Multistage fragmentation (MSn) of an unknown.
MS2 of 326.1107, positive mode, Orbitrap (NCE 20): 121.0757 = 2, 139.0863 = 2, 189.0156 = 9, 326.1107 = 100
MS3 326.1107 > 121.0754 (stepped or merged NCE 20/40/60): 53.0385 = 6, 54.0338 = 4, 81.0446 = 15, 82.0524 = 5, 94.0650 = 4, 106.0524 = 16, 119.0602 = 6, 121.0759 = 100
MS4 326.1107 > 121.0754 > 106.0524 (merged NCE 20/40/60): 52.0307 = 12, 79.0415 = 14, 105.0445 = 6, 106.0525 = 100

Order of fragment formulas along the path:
C15H15F3N3O2+ -(C8H6F3NO2)-> C7H9N2+ -(CH3)-> C6H6N2+
1. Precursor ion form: [M+H]+
2. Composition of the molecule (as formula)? C15H14F3N3O2
3. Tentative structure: O=C(c1cccc(OC(F)(F)F)c1)N1CC(Cn2ccnc2)C1
